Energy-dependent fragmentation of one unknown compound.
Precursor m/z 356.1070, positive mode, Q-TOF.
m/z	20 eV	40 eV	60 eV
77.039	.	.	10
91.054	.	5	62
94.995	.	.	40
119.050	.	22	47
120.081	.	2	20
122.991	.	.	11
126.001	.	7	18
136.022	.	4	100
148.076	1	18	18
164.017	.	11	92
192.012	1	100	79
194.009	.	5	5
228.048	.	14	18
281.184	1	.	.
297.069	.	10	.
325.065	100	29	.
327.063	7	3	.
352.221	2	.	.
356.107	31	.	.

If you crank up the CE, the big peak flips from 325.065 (C17H13N2O3S+) to 136.022 (C7H6NS+).
What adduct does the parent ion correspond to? [M+H]+. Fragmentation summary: 325.065 C17H13N2O3S+, 192.012 C9H6NO2S+, 164.017 C8H6NOS+, 148.076 C9H10NO+, 136.022 C7H6NS+, 120.081 C8H10N+, 119.050 C8H7O+, 91.054 C7H7+. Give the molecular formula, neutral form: C18H17N3O3S. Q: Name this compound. 5-(2-methyl-1,3-thiazol-4-yl)-N-{[3-(methylcarbamoyl)phenyl]methyl}furan-3-carboxamide. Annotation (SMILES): CNC(=O)c1cccc(CNC(=O)c2coc(-c3csc(C)n3)c2)c1.
